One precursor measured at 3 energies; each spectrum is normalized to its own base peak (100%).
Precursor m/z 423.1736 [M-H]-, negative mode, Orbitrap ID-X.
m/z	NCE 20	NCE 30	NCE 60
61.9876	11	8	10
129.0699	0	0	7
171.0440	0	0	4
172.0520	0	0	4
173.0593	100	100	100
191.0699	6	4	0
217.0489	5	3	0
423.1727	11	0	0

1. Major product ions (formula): 173.0593 C11H9O2-
2. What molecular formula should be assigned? C24H28N2O3S
3. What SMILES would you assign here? Cc1cc(C)c2c(=O)cc(C(=O)NCC(c3cccs3)N3CCCCCC3)oc2c1
